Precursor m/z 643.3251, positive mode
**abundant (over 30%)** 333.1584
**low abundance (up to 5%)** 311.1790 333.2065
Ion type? [2M+Na]+
Calculate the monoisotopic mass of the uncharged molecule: 310.1681
What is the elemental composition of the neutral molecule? C19H22N2O2
Precursor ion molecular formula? C38H44N4NaO4+
MS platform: Bruker timsTOF Pro 2
Collision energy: 40 eV
CCS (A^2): 252.8
